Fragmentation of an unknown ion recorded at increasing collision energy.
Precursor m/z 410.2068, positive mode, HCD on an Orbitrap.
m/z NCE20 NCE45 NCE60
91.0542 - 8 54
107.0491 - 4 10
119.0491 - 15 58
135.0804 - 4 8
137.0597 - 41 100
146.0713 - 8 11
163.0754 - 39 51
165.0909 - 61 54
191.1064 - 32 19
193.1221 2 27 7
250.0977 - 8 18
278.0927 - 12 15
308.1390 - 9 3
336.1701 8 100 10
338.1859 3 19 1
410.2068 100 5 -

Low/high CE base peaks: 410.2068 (C23H28N3O4+) / 137.0597 (C8H9O2+).
Adduct: [M+H]+
Fragments: 338.1859 C20H24N3O2+; 336.1701 C20H22N3O2+; 193.1221 C12H17O2+; 191.1064 C12H15O2+; 165.0909 C10H13O2+; 163.0754 C10H11O2+; 146.0713 C8H8N3+; 137.0597 C8H9O2+
Formula: C23H27N3O4
Smiles: CCOC(=O)c1nc(NCCc2ccc(OCC)c(OCC)c2)c2ccccc2n1
Name: ethyl 4-{[2-(3,4-diethoxyphenyl)ethyl]amino}quinazoline-2-carboxylate
